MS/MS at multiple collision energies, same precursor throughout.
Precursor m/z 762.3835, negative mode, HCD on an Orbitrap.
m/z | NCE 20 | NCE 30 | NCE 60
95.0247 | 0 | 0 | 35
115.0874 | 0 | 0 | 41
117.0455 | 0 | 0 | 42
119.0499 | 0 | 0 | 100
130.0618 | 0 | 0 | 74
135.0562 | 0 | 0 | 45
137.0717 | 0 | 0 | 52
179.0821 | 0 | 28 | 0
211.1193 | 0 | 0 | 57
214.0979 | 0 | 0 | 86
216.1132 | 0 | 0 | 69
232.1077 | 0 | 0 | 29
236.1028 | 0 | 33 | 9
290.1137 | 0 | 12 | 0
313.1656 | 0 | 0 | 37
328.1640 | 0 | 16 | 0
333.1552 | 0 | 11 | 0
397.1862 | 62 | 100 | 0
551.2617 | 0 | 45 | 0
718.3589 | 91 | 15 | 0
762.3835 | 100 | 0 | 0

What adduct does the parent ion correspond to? [M-H]-
Major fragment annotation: 718.3589 C37H48N7O8-
Anyone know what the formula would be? C39H53N7O9
To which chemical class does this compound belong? Organic acids and derivatives > Carboxylic acids and derivatives > Amino acids, peptides, and analogues
Proposed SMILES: CCC(C)C1NC(=O)C2CCCN2C(=O)C(C(C)C)NC(=O)c2ccccc2NC(=O)C(Cc2ccc(O)cc2)NC(=O)C(C)NC(=O)C(C(C)O)NC1=O
